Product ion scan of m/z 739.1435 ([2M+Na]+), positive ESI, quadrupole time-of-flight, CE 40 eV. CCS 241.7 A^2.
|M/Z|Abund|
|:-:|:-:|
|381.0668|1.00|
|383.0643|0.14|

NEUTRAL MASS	358.0769
FORMULA	C13H18N4O4S2
